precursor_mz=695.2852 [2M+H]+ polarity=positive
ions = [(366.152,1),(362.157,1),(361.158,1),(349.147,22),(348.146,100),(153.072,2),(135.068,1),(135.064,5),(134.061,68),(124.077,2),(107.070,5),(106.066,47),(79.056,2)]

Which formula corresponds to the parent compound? C19H17N5O2. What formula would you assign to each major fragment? 348.146 C19H18N5O2+, 106.066 C7H8N+. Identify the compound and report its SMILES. Cc1cnc(-c2nc(-c3cccc(-n4c(C)c[nH]c4=O)c3)no2)c(C)c1. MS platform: Bruker timsTOF Pro 2. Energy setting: 40 eV. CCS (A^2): 262.0.
